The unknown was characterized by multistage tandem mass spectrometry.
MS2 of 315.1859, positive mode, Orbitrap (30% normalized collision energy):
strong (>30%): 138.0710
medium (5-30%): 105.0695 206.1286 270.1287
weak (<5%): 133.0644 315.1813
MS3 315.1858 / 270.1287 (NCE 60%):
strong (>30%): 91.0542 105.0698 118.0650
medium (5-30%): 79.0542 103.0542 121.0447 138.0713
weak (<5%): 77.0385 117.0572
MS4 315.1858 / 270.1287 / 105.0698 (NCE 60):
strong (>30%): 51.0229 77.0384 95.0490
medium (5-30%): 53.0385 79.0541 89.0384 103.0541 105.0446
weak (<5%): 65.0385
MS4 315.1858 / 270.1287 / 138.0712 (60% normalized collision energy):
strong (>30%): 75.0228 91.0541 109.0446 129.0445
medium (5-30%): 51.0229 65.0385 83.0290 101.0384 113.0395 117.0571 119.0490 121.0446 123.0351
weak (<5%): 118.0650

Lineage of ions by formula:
C19H24FN2O+, minus C2H7N gives C17H17FNO+, minus C9H8FNO gives C8H9+
C19H24FN2O+, minus C2H7N gives C17H17FNO+, minus C9H8O gives C8H9FN+
Question: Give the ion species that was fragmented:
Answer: [M+H]+
Question: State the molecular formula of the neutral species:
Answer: C19H23FN2O
Question: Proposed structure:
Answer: CN(C)C(CNC(=O)CCc1ccccc1)c1ccc(F)cc1
